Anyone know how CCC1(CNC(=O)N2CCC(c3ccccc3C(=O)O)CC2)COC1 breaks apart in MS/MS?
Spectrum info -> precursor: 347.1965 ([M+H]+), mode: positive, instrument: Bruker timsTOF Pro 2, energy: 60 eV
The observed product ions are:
strong (>30%): 117.071 128.063 129.070 143.086
medium (5-30%): 91.055 105.071 115.055 127.055 130.078 141.071 145.066 145.102 152.063 153.071 157.065 159.081 171.081
weak (<5%): 131.086 169.066 172.078
CCS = 185.1
